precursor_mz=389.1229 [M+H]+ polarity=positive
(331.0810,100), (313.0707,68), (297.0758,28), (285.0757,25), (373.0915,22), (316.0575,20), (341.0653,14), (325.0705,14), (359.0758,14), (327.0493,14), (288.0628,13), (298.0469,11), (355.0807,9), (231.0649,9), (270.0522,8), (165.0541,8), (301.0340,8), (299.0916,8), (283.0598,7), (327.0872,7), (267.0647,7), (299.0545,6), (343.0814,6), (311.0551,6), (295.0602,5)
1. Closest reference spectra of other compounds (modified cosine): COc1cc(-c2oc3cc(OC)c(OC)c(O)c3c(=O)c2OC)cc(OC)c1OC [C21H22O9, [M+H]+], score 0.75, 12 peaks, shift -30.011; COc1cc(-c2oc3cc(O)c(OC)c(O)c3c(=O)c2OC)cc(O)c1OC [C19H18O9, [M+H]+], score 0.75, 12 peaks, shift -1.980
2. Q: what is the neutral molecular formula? C20H20O8
3. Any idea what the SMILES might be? COc1ccc(-c2oc3cc(OC)c(OC)c(O)c3c(=O)c2OC)cc1OC
4. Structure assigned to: Artemetin
5. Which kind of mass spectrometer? Orbitrap ID-X
6. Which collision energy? 60% (normalized)
